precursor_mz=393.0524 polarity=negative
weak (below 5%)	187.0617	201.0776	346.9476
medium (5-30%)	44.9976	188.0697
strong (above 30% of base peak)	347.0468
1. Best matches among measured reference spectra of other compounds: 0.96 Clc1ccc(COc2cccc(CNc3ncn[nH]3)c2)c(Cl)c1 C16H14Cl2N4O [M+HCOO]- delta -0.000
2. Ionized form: [M+HCOO]-
3. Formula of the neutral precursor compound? C16H14Cl2N4O
4. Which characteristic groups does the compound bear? benzene ring; aryl chloride
5. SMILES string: Clc1cccc(Cl)c1COc1cccc(CNc2ncn[nH]2)c1
6. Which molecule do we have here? N-{3-[(2,6-dichlorobenzyl)oxy]benzyl}-4H-1,2,4-triazol-3-amine
7. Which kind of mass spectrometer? Orbitrap ID-X
8. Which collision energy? NCE 20%
